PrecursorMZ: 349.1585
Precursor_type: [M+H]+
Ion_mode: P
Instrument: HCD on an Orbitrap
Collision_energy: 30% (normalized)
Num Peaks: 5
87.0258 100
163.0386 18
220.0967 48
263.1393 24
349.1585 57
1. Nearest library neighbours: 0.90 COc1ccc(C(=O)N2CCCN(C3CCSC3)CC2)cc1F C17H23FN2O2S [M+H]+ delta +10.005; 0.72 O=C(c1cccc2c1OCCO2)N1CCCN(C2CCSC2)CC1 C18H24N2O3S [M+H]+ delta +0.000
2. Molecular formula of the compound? C18H24N2O3S
3. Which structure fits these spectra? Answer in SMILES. COC(=O)c1ccc(C(=O)N2CCCN(C3CCSC3)CC2)cc1
4. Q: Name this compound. methyl 4-[4-(thiolan-3-yl)-1,4-diazepane-1-carbonyl]benzoate
